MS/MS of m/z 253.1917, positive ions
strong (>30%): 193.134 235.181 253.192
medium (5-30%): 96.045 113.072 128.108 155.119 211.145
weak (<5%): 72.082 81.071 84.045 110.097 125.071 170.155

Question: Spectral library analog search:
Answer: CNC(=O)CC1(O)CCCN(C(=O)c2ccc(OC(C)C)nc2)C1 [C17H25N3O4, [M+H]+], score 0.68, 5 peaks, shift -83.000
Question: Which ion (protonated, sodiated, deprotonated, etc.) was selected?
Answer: [M+H]+
Question: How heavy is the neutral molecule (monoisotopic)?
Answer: 252.1838
Question: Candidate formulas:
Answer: C11H25FN2O3 (-2.0 ppm), C14H24N2O2 (+2.6 ppm), C7H21FN8O (+8.7 ppm); 5 CHNOPSFCl formulas within 10 ppm
Question: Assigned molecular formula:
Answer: C14H24N2O2
Question: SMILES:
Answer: Cc1cc(CN(C(C)C)C2CCCCC2O)on1
Question: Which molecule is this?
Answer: 2-{[(3-methyl-1,2-oxazol-5-yl)methyl](propan-2-yl)amino}cyclohexan-1-ol
Question: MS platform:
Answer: Bruker timsTOF Pro 2
Question: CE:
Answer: 20 eV
Question: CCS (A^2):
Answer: 158.7
